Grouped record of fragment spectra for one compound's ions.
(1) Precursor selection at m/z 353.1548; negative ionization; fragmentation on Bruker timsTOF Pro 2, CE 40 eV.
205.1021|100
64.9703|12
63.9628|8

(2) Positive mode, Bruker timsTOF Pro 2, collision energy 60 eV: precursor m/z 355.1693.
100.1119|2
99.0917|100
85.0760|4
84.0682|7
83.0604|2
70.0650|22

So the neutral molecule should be 354.1621 from 353.1548 as [M-H]-, 354.1620 from 355.1693 as [M+H]+.
formula: C17H26N2O4S
fragments: from the [M-H]- precursor, 64.9703 HO2S-, 63.9628 O2S-
smiles: CCc1ccc(C(=O)O)cc1S(=O)(=O)N1CCN(CC(C)C)CC1
